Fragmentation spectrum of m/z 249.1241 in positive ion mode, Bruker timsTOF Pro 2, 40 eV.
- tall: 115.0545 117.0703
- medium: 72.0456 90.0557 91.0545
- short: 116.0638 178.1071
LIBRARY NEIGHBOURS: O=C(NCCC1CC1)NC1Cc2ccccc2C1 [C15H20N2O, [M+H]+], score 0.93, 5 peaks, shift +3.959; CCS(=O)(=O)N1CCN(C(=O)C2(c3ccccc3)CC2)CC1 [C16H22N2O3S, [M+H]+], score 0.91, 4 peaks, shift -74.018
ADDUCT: [M+H]+
CANDIDATE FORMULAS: C13H16N2O3 (+2.9 ppm), C11H21O4P (-3.7 ppm), C11H18F2N2S (+3.8 ppm), C8H16F4N2O2 (+8.2 ppm); 10 CHNOPSFCl formulas within 10 ppm
FORMULA: C13H16N2O3
RDBE: 7
SMILES: O=C(O)CCNC(=O)NC1Cc2ccccc2C1
